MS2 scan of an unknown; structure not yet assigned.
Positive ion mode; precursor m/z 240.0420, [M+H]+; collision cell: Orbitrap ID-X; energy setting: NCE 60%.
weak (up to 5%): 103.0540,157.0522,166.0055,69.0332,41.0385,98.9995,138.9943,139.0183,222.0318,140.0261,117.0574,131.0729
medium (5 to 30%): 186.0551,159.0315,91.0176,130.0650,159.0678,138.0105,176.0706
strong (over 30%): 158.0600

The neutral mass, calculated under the [M+H]+ assumption, is 240.0420 - 1.0073 = 239.0347 Da.
Mass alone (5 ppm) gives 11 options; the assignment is C11H10ClNO3, error -0.8 ppm, RDBE 7.
Identify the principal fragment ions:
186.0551 C11H8NO2+, loss of ClH3O
176.0706 C10H10NO2+, loss of CHClO
159.0678 C10H9NO+, loss of CH2ClO2
159.0315 C9H5NO2+, loss of C2H6ClO
158.0600 C10H8NO+, loss of CH3ClO2
157.0522 C10H7NO+, loss of CH4ClO2
138.0105 C7H5ClN+, loss of C4H6O3
130.0650 C9H8N+, loss of C2H3ClO3
91.0176 C6H3O+, loss of C5H8ClNO2
Result: 4-chloro-3-(2-oxopyrrolidin-1-yl)benzoic Acid | C11H10ClNO3 | O=C(O)c1ccc(Cl)c(N2CCCC2=O)c1
